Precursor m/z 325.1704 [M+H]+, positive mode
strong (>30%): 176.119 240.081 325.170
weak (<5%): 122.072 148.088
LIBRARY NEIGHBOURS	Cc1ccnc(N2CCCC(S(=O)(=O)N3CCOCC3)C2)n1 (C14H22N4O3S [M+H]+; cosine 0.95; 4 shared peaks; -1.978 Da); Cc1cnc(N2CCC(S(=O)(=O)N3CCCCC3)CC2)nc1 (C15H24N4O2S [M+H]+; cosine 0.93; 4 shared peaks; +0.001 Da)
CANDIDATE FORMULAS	C15H24N4O2S (+3.5 ppm), C12H28N4O2S2 (-6.9 ppm), C14H28O6S (+7.6 ppm); 31 CHNOPSFCl formulas within 10 ppm
FORMULA	C15H24N4O2S
FRAGMENTS	240.081 C10H14N3O2S+, 176.119 C10H14N3+
GROUPS	sulfonamide, piperidine, pyrimidine
SMILES	Cc1cnc(N2CCCC(S(=O)(=O)NC3CCCC3)C2)nc1
INSTRUMENT	Bruker timsTOF Pro 2
COLLISION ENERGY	20 eV
CCS	174.3
